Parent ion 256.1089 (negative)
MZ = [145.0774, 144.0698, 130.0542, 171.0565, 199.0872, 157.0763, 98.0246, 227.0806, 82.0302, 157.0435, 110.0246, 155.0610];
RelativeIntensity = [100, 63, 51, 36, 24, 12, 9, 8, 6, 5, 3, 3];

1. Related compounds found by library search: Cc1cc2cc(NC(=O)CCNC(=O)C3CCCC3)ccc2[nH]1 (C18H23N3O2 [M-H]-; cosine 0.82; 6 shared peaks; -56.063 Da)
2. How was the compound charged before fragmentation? [M-H]-
3. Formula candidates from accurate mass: C14H15N3O2 (-1.0 ppm), C8H21Cl2N5 (-4.8 ppm), C8H20ClN3O4 (+7.6 ppm); 18 CHNOPSFCl formulas within 10 ppm
4. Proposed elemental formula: C14H15N3O2
5. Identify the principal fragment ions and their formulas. 145.0774 C9H9N2-; 144.0698 C9H8N2-; 130.0542 C8H6N2-
6. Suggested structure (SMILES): Cc1cc2cc(NC(=O)C3CNC(=O)C3)ccc2[nH]1
7. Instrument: Bruker timsTOF Pro 2
8. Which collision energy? 40 eV
9. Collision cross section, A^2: 162.2
